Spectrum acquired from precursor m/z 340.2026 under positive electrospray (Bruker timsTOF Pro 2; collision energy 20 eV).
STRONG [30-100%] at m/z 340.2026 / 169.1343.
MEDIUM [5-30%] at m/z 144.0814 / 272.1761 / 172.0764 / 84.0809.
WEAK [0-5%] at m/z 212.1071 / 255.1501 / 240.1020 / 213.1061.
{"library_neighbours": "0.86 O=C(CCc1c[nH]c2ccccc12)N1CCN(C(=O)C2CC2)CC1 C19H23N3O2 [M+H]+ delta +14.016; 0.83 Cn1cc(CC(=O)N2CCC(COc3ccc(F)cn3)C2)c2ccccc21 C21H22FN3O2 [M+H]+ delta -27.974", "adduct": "[M+H]+", "candidate_formulas": "C15H28F3N3S (-0.8 ppm), C20H25N3O2 (+1.9 ppm), C19H30ClNO2 (-3.5 ppm), C14H30ClN3O4 (+8.4 ppm), C18H24F3N3 (+9.1 ppm); 29 CHNOPSFCl formulas within 10 ppm", "formula": "C20H25N3O2", "smiles": "Cc1cccc2c(CC(=O)N3CCC(NC(=O)C4CC4)CC3)c[nH]c12"}
